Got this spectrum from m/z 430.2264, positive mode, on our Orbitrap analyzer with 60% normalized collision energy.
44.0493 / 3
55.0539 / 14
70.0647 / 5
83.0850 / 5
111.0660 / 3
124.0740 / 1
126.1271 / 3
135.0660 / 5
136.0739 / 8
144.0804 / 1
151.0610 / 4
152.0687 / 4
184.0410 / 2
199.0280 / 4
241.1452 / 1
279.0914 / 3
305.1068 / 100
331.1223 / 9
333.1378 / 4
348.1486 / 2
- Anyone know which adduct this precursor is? [M+H]+
- Identify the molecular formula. C22H31N5O2S
- Which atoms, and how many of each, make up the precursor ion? C22H32N5O2S+
- Product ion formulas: 331.1223 C16H19N4O2S+, 305.1068 C14H17N4O2S+, 55.0539 C4H7+
- Deduced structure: Cc1ccc(S(=O)(=O)c2cnc(N3CCN(C4CCCCC4)CC3)nc2N)cc1C
- What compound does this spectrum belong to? 2-(4-CYCLOHEXYLPIPERAZIN-1-YL)-5-(3,4-DIMETHYLBENZENESULFONYL)PYRIMIDIN-4-AMINE
